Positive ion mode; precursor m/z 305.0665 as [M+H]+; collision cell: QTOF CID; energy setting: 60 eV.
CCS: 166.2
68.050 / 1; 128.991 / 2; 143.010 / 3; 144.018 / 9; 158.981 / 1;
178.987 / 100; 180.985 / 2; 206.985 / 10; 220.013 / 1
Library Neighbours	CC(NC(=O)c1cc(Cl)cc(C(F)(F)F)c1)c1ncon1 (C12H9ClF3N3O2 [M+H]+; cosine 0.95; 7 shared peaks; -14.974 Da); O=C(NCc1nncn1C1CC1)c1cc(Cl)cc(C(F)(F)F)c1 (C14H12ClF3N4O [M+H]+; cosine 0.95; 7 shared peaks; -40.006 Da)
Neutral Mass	304.0590
Candidate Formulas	C13H12ClF3N2O (+0.7 ppm), C16H11ClF2N2 (+4.4 ppm), C8H15ClF2N4O2S (+6.6 ppm); 66 CHNOPSFCl formulas within 10 ppm
Formula	C13H12ClF3N2O
Smiles	CC(CC#N)N(C)C(=O)c1cc(Cl)cc(C(F)(F)F)c1
